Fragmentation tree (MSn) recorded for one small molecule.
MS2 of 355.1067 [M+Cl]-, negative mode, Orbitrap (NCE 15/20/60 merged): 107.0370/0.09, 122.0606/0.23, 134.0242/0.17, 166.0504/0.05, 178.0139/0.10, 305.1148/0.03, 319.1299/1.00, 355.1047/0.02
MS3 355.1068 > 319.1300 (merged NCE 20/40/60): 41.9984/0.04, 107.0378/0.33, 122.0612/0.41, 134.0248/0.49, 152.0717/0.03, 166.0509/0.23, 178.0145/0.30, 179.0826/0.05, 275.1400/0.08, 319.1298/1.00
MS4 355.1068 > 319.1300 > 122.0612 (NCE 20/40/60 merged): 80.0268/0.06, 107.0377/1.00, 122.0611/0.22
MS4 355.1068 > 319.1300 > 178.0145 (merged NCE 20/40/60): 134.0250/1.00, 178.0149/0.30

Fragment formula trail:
C16H20ClN2O5- -(ClH)-> C16H19N2O5- -(C9H11NO4)-> C7H8NO-
C16H20ClN2O5- -(ClH)-> C16H19N2O5- -(C8H15NO)-> C8H4NO4-
formula: C16H20N2O5
smiles: COc1cc(NC(=O)CN2CCCCCC2=O)ccc1C(=O)O
